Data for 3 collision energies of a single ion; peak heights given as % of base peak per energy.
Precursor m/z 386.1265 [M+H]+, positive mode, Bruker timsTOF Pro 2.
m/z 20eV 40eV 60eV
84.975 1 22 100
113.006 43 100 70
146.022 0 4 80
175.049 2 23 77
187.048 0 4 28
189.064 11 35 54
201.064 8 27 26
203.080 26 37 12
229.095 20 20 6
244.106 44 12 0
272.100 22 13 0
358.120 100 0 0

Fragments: 272.100 C12H13F3N3O+, 244.106 C11H13F3N3+, 229.095 C11H12F3N2+, 203.080 C9H10F3N2+, 201.064 C9H8F3N2+, 189.064 C8H8F3N2+, 187.048 C8H6F3N2+, 175.049 C7H6F3N2+
Formula: C16H18F3N5OS
Smiles: CCc1nnsc1C(=O)N1CCCN(c2ccc(C(F)(F)F)cn2)CC1
